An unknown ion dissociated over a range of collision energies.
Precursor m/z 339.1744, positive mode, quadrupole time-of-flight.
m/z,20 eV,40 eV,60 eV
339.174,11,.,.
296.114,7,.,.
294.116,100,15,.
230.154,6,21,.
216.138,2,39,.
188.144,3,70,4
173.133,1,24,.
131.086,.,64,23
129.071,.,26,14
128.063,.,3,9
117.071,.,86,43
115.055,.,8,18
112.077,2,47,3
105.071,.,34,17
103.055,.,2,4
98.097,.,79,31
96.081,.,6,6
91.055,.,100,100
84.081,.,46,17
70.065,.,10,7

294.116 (C15H20NO3S+) dominates at low energy and 91.055 (C7H7+) at high energy.
Adduct	[M+H]+
Formula	C17H26N2O3S
Smiles	CN(C)S(=O)(=O)CC(=O)N1CCCCC1CCc1ccccc1
